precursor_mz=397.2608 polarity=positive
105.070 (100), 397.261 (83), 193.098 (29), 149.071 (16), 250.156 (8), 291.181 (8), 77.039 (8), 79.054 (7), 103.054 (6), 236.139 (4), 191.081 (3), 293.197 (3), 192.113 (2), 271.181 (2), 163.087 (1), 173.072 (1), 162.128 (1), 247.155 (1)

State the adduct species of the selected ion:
[M+H]+
From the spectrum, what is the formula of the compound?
C23H32N4O2
Product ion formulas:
193.098 C10H13N2O2+, 149.071 C8H9N2O+, 105.070 C8H9+
Which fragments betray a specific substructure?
77.039 = phenyl
Structure, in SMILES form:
Cc1ccccc1CN1CCCN(C(=O)c2nn(C)c3c2CC(C)OC3C)CC1
Which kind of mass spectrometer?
Bruker timsTOF Pro 2
CE:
stepped 20/40/60 eV
Collision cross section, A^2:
197.6
